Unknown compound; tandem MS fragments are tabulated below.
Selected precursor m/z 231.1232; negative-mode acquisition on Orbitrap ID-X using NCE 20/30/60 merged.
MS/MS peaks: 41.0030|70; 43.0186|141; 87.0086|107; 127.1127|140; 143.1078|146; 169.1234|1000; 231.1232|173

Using [M-H]-, the arithmetic 231.1232 + 1.0073 gives 232.1305 Da for M.
Mass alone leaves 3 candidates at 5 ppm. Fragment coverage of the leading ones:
C11H20O5 -2.6 ppm, 100%
C7H16F4N4 -2.7 ppm, 0%
C12H21FOS +3.3 ppm, 22%
m/z 169.1234 is explained by C11H20O5 as C10H17O2-; no subformula of C12H21FOS matches it.
Best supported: C11H20O5, mass error -2.6 ppm, RDBE 2.
Product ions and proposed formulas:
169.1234 C10H17O2-, loss of CH2O3
143.1078 C8H15O2-, loss of C3H4O3
127.1127 C8H15O-, loss of C3H4O4
87.0086 C3H3O3-, loss of C8H16O2
43.0186 C2H3O-, loss of C9H16O4
The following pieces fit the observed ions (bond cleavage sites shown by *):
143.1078 *C(CCCCCC)C(=O)O
87.0086 *C(O)CC(=O)O
Best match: CCCCCCC(C(=O)O)C(O)CC(=O)O [C11H20O5]
Which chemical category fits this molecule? Medium-chain hydroxy acids and derivatives
